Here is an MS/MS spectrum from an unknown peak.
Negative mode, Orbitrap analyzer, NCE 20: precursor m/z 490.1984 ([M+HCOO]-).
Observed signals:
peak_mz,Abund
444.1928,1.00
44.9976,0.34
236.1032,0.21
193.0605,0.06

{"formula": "C26H27N3O4", "smiles": "COc1cn2c(cc1=O)C(=O)N(CCNC(=O)CC(c1ccccc1)c1ccccc1)CC2"}
